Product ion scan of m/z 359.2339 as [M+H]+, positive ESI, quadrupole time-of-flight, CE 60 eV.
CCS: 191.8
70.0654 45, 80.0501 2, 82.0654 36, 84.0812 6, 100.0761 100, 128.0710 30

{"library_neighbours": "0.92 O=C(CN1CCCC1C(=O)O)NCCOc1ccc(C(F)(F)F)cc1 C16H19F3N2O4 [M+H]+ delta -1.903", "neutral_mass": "358.2256", "formula": "C21H30N2O3", "precursor_ion": "C21H31N2O3+", "rdbe": "8", "groups": "carboxylic acid, amide, tertiary amine, benzene ring, pyrrolidine", "smiles": "CC(C)(C)c1ccc(C2CCCN2C(=O)CN2CCCC2C(=O)O)cc1"}
